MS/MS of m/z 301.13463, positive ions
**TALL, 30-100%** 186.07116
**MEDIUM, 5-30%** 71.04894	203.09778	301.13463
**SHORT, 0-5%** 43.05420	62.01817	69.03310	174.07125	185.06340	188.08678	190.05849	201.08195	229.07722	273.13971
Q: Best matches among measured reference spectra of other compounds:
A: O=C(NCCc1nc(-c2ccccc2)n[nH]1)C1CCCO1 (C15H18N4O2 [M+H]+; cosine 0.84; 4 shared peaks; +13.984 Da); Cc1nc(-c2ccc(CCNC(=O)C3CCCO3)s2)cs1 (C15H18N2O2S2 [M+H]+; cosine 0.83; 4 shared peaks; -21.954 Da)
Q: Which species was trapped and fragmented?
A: [M+H]+
Q: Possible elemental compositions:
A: C17H17FN2O2 (-0.2 ppm), C10H17FN8S (-2.5 ppm), C20H16N2O (+3.6 ppm); 19 CHNOPSFCl formulas within 5 ppm
Q: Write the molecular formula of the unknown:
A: C17H17FN2O2
Q: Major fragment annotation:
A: 203.09778 C12H12FN2+, 186.07116 C12H9FN+, 71.04894 C4H7O+
Q: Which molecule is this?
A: N-{[2-(4-FLUOROPHENYL)PYRIDIN-3-YL]METHYL}OXOLANE-2-CARBOXAMIDE
Q: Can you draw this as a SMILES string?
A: c1ccnc(-c2ccc(F)cc2)c1CNC(=O)C1CCCO1
Q: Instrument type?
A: Orbitrap ID-X
Q: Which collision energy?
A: NCE 45%
